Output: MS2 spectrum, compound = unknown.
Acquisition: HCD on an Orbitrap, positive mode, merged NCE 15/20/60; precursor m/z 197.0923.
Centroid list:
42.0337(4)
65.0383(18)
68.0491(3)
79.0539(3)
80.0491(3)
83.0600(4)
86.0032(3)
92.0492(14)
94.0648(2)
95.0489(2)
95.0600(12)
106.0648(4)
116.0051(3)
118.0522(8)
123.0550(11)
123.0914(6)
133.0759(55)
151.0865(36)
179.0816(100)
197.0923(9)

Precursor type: [M+H]+. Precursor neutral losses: H2O (water) to 179.0816, CH2O2 (formic acid (or H2O + CO)) to 151.0865. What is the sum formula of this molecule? C9H12N2O3. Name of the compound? 1-methyl-3-(oxolan-3-yl)-1H-pyrazole-4-carboxylic acid. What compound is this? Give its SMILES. Cn1cc(C(=O)O)c(C2CCOC2)n1.
